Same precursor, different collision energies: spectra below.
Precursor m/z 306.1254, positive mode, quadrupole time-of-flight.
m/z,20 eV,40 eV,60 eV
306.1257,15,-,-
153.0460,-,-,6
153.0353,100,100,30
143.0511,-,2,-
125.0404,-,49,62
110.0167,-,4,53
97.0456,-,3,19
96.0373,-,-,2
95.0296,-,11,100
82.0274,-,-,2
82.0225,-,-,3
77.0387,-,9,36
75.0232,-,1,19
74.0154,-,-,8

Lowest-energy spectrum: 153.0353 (C8H6FO2+) on top. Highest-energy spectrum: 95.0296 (C6H4F+) on top.
Question: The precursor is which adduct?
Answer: [M+H]+
Question: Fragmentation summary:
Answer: 153.0353 C8H6FO2+, 125.0404 C7H6FO+, 97.0456 C6H6F+, 95.0296 C6H4F+, 77.0387 C6H5+, 75.0232 C6H3+
Question: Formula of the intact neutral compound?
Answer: C15H16FN3O3
Question: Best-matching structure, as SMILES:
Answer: COc1cc(C(=O)N2CCC(c3nc(C)no3)C2)ccc1F
